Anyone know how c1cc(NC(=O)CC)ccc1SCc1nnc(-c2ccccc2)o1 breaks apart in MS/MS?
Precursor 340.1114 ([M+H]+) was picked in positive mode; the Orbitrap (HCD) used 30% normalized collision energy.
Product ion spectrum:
103.0541|0.674
105.0334|0.580
119.0602|0.032
124.0215|0.139
125.0293|0.185
138.0373|0.072
154.0165|0.086
159.0552|0.697
160.0631|0.676
161.0708|0.040
163.0324|0.226
163.0458|0.034
181.0557|0.158
219.0590|0.102
284.0856|1.000
322.1009|0.491
340.1112|0.337
